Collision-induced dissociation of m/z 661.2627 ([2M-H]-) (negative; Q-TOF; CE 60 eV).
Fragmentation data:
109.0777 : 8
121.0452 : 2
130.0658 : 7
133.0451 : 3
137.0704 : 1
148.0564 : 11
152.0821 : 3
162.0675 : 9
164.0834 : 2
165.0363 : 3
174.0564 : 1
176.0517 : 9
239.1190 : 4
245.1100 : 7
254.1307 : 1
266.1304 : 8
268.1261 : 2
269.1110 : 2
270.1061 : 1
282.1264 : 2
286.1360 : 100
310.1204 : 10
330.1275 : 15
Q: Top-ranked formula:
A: C17H18FN3O3
Q: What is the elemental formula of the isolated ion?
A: C34H35F2N6O6-
Q: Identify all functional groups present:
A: carboxylic acid, amide, benzene ring, pyrazole, aryl fluoride
Q: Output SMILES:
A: Cc1c(C(=O)N2CCc3c(F)ccc(C(=O)O)c3C2)c(C)nn1C
